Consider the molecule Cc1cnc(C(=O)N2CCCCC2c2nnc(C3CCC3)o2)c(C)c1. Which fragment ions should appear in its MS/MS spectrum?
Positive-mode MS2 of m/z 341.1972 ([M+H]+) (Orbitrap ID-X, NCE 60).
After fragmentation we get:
79.054 : 48
106.065 : 64 C7H8N+
124.076 : 999
148.050 : 30 C7H6N3O+
152.071 : 133
202.098 : 34 C11H12N3O+
204.114 : 82 C11H14N3O+
217.134 : 27 C13H17N2O+
